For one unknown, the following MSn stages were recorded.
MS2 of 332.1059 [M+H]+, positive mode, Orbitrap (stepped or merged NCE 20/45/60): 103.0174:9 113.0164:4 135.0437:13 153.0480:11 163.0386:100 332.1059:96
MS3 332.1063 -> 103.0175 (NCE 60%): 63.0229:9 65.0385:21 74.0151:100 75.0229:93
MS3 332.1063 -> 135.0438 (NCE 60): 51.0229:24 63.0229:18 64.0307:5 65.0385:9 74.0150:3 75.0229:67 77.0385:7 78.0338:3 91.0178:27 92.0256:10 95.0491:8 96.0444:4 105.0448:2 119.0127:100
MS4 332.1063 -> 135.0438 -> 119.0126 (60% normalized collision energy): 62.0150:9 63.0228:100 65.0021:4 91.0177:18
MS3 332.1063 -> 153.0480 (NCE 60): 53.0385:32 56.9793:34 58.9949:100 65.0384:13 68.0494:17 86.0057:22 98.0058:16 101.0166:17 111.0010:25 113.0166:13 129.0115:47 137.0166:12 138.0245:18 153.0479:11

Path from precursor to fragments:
C16H18N3O3S+ -(C9H15N3O2S)-> C7H3O+
C16H18N3O3S+ -(C8H11N3OS)-> C8H7O2+ -(CH4)-> C7H3O2+
C16H18N3O3S+ -(C9H9NO3)-> C7H9N2S+
{"formula": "C16H17N3O3S", "smiles": "COC(=O)c1ccc(C(=O)NC2CCN(c3nccs3)C2)cc1"}
